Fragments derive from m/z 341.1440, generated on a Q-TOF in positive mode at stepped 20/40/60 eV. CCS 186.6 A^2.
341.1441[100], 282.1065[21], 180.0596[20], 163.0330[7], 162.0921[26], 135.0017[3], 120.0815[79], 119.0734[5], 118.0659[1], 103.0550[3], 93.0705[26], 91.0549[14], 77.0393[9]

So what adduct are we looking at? [M+H]+. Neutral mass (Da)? 340.1358. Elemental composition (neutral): C18H20N4OS. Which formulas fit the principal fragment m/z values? 162.0921 C10H12NO+; 120.0815 C8H10N+; 93.0705 C7H9+. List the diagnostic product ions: 91.0549 = benzyl/tropylium; 77.0393 = phenyl. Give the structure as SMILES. CCc1nc(NCc2ccc(CNC(C)=O)cc2)c2ccsc2n1.
